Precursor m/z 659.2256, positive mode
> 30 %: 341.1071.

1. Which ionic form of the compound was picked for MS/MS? [2M+Na]+
2. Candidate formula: C12H22N4O2S2
3. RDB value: 4
4. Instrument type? Bruker timsTOF Pro 2
5. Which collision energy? 20/40/60 eV combined
6. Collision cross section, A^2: 247.8
